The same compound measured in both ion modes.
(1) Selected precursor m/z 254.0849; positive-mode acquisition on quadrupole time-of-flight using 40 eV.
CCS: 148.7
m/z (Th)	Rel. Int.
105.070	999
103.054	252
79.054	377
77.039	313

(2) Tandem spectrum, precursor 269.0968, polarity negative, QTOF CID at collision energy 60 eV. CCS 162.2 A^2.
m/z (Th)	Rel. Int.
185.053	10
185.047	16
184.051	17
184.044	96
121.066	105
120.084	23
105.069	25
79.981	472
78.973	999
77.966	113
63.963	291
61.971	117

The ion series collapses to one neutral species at 270.1042 from 254.0849 as [M+H-NH3]+; 270.1041 from 269.0968 as [M-H]-.
Formula: C12H18N2O3S
Fragments: from the [M+H-NH3]+ precursor, 105.070 C8H9+, 103.054 C8H7+, 77.039 C6H5+
Smiles: c1cc(C)c(S(=O)(=O)NCCCC(N)=O)cc1C
Name: 4-(2,5-dimethylbenzenesulfonamido)butanamide
